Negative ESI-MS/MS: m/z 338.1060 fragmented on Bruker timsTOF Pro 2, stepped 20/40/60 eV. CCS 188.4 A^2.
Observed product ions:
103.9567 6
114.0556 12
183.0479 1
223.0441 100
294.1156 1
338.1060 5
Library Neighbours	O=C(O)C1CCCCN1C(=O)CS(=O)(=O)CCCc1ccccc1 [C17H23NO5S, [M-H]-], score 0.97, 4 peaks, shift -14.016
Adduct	[M-H]-
Neutral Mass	339.1140
Formula	C16H21NO5S
Precursor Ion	C16H20NO5S-
Fragments	223.0441 C11H11O3S-, 114.0556 C5H8NO2-, 103.9567 C2O3S-
Smiles	O=C(O)C1CCCN1C(=O)CS(=O)(=O)CCCc1ccccc1
